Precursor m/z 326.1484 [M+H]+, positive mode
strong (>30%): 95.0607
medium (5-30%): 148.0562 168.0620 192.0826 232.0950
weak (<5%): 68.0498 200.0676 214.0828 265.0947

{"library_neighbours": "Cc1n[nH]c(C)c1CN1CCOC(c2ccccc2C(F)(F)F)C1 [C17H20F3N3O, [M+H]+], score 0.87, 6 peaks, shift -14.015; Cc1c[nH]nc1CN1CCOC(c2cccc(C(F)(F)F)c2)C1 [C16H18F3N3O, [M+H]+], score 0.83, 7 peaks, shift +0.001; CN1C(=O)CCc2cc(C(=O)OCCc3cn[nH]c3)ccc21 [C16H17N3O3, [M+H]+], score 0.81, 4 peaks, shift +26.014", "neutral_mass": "325.1402", "formula": "C16H18F3N3O", "fragments": "232.0950 C11H13F3NO+, 192.0826 C11H11FNO+, 168.0620 C9H8F2N+, 95.0607 C5H7N2+", "smiles": "Cc1c[nH]nc1CN1CCOC(c2ccccc2C(F)(F)F)C1", "instrument": "Bruker timsTOF Pro 2", "collision_energy": "40 eV", "ccs": "170.3"}
